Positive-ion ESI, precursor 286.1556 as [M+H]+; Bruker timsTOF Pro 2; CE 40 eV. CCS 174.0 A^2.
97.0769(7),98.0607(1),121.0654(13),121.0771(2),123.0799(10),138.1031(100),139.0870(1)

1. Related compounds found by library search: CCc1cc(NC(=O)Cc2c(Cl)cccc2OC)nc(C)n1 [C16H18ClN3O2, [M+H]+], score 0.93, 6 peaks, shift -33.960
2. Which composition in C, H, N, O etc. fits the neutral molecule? C16H19N3O2
3. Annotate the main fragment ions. 138.1031 C7H12N3+; 123.0799 C8H11O+; 121.0654 C8H9O+
4. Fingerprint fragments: 121.0654 = methoxybenzyl
5. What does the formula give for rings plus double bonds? 9
6. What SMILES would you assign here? CCc1cc(NC(=O)Cc2ccc(OC)cc2)nc(C)n1
